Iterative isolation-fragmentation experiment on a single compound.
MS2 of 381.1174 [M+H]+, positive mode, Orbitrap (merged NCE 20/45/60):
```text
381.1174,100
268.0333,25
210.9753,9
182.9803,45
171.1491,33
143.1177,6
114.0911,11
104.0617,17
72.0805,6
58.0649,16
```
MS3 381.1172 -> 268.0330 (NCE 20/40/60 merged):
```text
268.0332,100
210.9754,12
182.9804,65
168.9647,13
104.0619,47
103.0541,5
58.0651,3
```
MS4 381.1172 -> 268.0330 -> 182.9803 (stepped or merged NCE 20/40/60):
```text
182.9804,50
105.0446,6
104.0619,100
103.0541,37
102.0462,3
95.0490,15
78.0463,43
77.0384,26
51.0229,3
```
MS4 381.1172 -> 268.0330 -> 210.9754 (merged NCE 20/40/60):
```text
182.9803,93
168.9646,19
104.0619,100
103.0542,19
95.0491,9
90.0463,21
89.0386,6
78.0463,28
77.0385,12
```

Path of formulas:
C18H26BrN2O2+ -(C6H11NO)-> C12H15BrNO+ -(C4H7NO)-> C8H8Br+
C18H26BrN2O2+ -(C6H11NO)-> C12H15BrNO+ -(C3H7N)-> C9H8BrO+
1. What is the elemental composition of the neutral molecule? C18H25BrN2O2
2. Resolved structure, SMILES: O=C(CCc1ccccc1Br)N1CCCN(C2CCOC2)CC1
3. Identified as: 3-(2-bromophenyl)-1-[4-(oxolan-3-yl)-1,4-diazepan-1-yl]propan-1-one
